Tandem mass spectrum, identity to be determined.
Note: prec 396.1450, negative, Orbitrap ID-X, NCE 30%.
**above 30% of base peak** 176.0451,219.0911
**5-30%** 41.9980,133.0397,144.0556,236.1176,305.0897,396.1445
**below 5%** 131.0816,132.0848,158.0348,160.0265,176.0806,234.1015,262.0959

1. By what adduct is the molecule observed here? [M-H]-
2. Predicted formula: C23H19N5O2
3. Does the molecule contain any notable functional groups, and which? amide; benzene ring; furan; imidazole; pyrazole
4. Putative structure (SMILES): O=C(NC(Cc1ccccc1)c1nc2ccccc2[nH]1)c1cc(-c2ccco2)[nH]n1
